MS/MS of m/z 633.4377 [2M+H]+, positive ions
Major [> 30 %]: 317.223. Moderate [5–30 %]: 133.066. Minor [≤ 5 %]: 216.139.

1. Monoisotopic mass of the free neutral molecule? 316.2151
2. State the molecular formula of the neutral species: C19H28N2O2
3. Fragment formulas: 317.223 C19H29N2O2+; 216.139 C14H18NO+; 133.066 C9H9O+
4. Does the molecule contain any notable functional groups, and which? amide; tertiary amine; benzene ring; piperidine; morpholine
5. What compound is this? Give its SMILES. Cc1cccc(C(=O)N2CCC(N3CCOCC3C)CC2)c1C
6. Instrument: Bruker timsTOF Pro 2
7. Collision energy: 40 eV
8. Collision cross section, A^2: 265.0
